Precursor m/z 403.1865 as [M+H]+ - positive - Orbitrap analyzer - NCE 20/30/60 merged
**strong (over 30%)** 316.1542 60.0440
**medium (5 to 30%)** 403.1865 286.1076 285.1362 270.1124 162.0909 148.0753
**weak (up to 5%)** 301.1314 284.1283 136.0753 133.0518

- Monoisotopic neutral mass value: 402.1791
- formula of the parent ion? C21H27N2O6+
- Identify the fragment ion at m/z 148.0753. C9H10NO+
- What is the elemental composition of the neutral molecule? C21H26N2O6
- rdbe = 10
- Canonical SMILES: COc1ccc(C=Cc2cc(OC)c(OC)c(OC)c2)cc1NC(=O)C(N)CO
- Identity: Ombrabulin
